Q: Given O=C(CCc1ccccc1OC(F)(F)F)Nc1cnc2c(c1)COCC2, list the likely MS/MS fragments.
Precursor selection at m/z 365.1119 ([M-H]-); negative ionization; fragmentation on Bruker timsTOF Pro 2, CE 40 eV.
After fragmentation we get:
84.9914:100[CF3O-] 119.0608:26[C7H7N2-] 149.0714:61[C8H9N2O-]
Collision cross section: 187.0
